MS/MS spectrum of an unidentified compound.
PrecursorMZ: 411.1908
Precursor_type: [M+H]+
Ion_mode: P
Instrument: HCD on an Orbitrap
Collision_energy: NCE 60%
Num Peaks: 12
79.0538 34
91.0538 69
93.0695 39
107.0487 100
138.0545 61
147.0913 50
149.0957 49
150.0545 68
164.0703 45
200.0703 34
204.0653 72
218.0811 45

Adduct [M+H]+ -> M = 411.1908 - 1.0073 = 410.1835 Da
60 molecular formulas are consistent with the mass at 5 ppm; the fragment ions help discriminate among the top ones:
C18H27ClN6O3 +0.5 ppm, 100%
C17H27N6O4P +0.9 ppm, 100%
C23H26N2O5 -1.6 ppm, 100%
C16H23FN8O4 +2.2 ppm, 100%
Parsimony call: C23H26N2O5 (-1.6 ppm, RDBE 12) beats C18H27ClN6O3, which covers the fragments equally but needs more heteroatom kinds.
Fragment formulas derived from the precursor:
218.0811 C12H12NO3+, loss of C11H15NO2
204.0653 C11H10NO3+, loss of C12H17NO2
164.0703 C9H10NO2+, loss of C14H17NO3
150.0545 C8H8NO2+, loss of C15H19NO3
149.0957 C10H13O+, loss of C13H14N2O4
147.0913 C9H11N2+, loss of C14H16O5
138.0545 C7H8NO2+, loss of C16H19NO3
107.0487 C7H7O+, loss of C16H20N2O4
91.0538 C7H7+, loss of C16H20N2O5; benzyl/tropylium
Fragment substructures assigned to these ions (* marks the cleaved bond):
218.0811 *CC1CC(=O)N(c2ccc3c(c2)OCO3)C1
204.0653 *C1CC(=O)N(c2ccc3c(c2)OCO3)C1
164.0703 *CNC(=O)COc1ccc(*)cc1
149.0957 *COc1ccc(C(C)C)cc1
The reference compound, CC(C)c1ccc(OCC(=O)NCC2CC(=O)N(c3ccc4c(c3)OCO4)C2)cc1, has the formula C23H26N2O5.
